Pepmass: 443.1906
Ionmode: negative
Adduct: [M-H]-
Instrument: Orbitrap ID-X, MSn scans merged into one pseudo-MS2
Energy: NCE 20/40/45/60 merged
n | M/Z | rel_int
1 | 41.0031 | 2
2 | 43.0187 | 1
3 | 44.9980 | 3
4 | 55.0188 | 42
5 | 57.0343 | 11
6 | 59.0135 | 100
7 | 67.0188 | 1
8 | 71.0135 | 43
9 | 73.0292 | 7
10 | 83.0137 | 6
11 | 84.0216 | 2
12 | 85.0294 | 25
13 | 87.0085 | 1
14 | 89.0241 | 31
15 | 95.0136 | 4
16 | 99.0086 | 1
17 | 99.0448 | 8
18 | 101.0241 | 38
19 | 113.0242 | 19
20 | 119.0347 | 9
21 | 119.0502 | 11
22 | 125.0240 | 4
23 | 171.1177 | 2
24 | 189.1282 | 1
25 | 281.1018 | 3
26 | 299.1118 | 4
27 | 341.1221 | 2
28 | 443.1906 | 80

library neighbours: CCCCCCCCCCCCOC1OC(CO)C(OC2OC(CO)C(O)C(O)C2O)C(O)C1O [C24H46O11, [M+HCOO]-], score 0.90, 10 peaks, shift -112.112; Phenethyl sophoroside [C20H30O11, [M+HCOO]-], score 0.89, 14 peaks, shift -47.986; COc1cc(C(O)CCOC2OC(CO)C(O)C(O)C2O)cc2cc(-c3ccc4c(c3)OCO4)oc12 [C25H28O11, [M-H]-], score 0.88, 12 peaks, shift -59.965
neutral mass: 444.1995
candidate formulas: C19H38Cl2N2O3S (-0.3 ppm), C17H32Cl2F2N6O (-0.9 ppm), C21H32O10 (-3.8 ppm); 85 CHNOPSFCl formulas within 5 ppm
formula: C21H32O10
precursor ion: C21H31O10-
fragments: 71.0135 C3H3O2-; 59.0135 C2H3O2-; 55.0188 C3H3O-
class: Sesquiterpenoids
groups: carboxylic acid; alcohol; glycoside
smiles: CC(C=CC1(O)C2(C)COC1(C)CC(OC1OC(CO)C(O)C(O)C1O)C2)=CC(=O)O
